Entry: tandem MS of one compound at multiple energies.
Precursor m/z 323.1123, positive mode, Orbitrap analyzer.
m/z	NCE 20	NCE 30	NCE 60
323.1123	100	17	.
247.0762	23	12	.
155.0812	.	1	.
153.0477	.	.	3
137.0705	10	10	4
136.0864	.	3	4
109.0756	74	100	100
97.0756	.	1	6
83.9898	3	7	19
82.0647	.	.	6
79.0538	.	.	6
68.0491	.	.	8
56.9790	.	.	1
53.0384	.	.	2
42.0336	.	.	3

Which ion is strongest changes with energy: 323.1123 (C12H15F4N4O2+) at the low end, 109.0756 (C6H9N2+) at the high end.
Name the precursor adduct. [M+H]+. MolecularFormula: C12H14F4N4O2. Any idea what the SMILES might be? FC(F)C1(O)CC(C(F)F)=NN1C(=O)Cn1nc(C)cc1C.
